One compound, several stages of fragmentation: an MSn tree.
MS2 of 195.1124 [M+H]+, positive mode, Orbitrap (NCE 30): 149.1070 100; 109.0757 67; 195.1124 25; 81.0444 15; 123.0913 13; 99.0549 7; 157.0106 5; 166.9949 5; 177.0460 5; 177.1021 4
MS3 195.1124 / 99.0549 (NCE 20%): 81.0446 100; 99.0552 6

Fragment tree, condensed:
C10H15N2O2+, minus C6H8O gives C4H7N2O+
Formula: C10H14N2O2
Smiles: C1CCCC(c2cc(C(=O)O)n[nH]2)C1
Name: 3-cyclohexyl-1H-pyrazole-5-carboxylic acid
